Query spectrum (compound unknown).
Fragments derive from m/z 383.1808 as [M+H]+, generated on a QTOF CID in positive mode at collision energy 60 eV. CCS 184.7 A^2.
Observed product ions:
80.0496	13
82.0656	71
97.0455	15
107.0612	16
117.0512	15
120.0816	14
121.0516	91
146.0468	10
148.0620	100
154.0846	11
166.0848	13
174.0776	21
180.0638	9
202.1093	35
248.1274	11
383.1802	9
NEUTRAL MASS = 382.1729
PRECURSOR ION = C17H22F3N6O+
FRAGMENTS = 202.1093 C10H12N5+; 174.0776 C8H8N5+; 148.0620 C6H6N5+; 117.0512 C6H7F2+; 82.0656 C5H8N+
FORMULA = C17H21F3N6O
GROUPS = amide; aniline nitrogen; piperidine; trifluoromethyl
SMILES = O=C(C1CCN(c2ccc3nncn3n2)CC1)N1CCCC(C(F)(F)F)C1
NAME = 1-{[1,2,4]triazolo[4,3-b]pyridazin-6-yl}-4-[3-(trifluoromethyl)piperidine-1-carbonyl]piperidine
